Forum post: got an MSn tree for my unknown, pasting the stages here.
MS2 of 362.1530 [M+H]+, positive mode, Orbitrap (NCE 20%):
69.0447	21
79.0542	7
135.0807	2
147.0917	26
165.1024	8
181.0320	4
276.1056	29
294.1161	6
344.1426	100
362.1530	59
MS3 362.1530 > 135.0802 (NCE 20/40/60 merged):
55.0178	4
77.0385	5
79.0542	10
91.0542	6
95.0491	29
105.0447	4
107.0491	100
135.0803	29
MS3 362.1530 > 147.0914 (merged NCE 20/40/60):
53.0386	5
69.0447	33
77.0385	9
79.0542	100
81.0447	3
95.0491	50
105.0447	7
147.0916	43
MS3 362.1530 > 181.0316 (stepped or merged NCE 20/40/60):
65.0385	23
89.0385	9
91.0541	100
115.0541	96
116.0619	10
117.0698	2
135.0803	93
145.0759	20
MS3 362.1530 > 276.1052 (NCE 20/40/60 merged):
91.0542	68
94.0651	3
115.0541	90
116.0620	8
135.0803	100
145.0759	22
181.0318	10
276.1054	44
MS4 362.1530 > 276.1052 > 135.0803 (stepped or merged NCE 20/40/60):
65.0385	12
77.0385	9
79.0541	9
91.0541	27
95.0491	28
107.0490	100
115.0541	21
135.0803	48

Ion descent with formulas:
C18H24N3O3S+ -(C9H13NO3S)-> C9H11N2+
C18H24N3O3S+ -(C9H15N3O)-> C9H9O2S+
C18H24N3O3S+ -(C3H6N2O)-> C15H18NO2S+
FORMULA	C18H23N3O3S
SMILES	O=S(=O)(NC1CC(Cn2cccn2)CC1O)c1cccc(C2CC2)c1
